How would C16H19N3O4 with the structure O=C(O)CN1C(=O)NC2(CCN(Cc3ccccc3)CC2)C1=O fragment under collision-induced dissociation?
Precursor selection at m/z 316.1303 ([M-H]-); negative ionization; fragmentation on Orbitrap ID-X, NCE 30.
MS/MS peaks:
41.998 8 CNO-
84.008 30 C3H2NO2-
258.124 10 C14H16N3O2-
272.139 100 C15H18N3O2-
316.129 38 C16H18N3O4-
